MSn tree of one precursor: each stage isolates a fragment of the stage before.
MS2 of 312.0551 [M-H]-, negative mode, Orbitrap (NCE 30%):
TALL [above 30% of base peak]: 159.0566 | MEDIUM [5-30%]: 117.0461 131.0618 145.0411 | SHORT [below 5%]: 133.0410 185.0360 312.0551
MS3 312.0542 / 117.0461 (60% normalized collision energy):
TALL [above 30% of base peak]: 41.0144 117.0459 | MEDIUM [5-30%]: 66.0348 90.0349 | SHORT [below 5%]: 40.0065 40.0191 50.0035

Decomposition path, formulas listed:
C16H11ClN3O2-, minus C9H6ClNO2 gives C7H5N2-
Formula: C16H12ClN3O2
Smiles: O=C(Cn1c(=O)cnc2ccccc21)Nc1ccc(Cl)cc1
